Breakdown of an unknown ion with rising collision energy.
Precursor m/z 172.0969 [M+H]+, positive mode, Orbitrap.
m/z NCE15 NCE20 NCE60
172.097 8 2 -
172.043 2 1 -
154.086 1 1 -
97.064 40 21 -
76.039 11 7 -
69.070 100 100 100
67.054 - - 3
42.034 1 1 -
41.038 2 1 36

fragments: 97.064 C6H9O+; 76.039 C2H6NO2+; 69.070 C5H9+; 41.038 C3H5+
formula: C8H13NO3
name: 2-(cyclopentylformamido)acetic acid
smiles: O=C(O)CNC(=O)C1CCCC1
